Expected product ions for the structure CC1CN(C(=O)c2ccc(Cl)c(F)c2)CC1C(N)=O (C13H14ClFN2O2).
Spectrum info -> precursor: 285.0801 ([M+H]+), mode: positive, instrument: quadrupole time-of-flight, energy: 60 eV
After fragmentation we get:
major (>30%): [156.9921, 128.9909 [C6H3ClF+], 108.9848]
minor (<5%): [147.0012, 94.0212 [C6H3F+], 93.0141 [C6H2F+], 74.0159]
Ion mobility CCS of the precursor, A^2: 161.1
